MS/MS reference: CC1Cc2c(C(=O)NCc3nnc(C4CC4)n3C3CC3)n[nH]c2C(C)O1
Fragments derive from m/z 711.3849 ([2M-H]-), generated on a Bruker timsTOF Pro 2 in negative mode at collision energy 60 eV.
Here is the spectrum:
107.0611	0.10 C6H7N2-
151.0864	0.06 C8H11N2O-
309.1455	0.07 C16H17N6O-
311.1623	0.59 C16H19N6O-
355.1886	1.00 C18H23N6O2-
Ion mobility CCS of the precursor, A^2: 263.1
